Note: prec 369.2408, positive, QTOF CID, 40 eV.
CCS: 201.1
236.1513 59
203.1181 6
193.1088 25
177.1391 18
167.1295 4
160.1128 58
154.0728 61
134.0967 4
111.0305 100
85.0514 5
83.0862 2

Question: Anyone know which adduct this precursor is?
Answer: [M+H]+
Question: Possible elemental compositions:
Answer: C19H33ClN4O (-2.1 ppm), C20H28N6O (+2.9 ppm), C15H28F4N6 (+6.4 ppm); 34 CHNOPSFCl formulas within 10 ppm
Question: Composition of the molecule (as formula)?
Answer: C20H28N6O
Question: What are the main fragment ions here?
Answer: 236.1513 C11H18N5O+, 193.1088 C9H13N4O+, 160.1128 C11H14N+, 154.0728 C5H8N5O+, 111.0305 C3H3N4O+
Question: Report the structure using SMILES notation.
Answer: O=C(NCCN1CCc2ccccc2C1)Nc1ncn(C2CCCCC2)n1
